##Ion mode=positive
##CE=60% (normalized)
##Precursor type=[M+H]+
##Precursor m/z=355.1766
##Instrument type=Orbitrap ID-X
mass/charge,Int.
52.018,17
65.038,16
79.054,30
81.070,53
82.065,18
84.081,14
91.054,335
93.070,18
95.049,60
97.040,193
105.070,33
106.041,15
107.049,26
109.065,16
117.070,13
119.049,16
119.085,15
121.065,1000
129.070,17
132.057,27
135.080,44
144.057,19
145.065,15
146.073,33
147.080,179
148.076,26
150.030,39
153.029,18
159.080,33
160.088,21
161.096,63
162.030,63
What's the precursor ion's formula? C19H23N4O3+
What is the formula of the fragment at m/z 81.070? C6H9+
Which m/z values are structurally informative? 91.054 = benzyl/tropylium
Which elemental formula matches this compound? C19H22N4O3
Anyone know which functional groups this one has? amide; methoxy; benzene ring; piperidine
What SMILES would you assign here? C1(Cc2cccc(OC)c2)CCN(C(=O)c2nccnc2C(N)=O)CC1
